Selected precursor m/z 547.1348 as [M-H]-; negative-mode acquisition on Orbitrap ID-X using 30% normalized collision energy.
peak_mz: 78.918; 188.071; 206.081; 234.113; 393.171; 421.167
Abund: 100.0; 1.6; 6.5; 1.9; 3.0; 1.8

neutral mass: 548.1423
formula: C28H29BrN4O3
rdbe: 16
groups: ester; ketone; aniline nitrogen; benzene ring; pyridine
name: Zaurategrast ethyl ester
smiles: CCOC(=O)C(Cc1ccc(Nc2nccc3ccncc23)cc1)NC1=C(Br)C(=O)C12CCCCC2
